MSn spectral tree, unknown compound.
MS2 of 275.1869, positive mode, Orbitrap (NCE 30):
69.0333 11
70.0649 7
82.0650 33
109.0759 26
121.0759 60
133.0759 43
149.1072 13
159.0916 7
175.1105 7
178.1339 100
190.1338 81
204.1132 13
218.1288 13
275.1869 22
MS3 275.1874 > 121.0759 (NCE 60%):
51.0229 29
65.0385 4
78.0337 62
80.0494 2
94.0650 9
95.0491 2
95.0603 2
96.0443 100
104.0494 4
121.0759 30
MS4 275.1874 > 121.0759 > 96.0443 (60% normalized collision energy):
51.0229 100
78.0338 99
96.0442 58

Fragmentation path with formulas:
C15H23N4O+ -(C8H14N2O)-> C7H9N2+
Q: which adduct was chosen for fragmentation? [M+H]+. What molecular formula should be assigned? C15H22N4O. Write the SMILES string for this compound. C1(C(=O)NCc2cccnc2N2CCN(C)CC2)CC1.
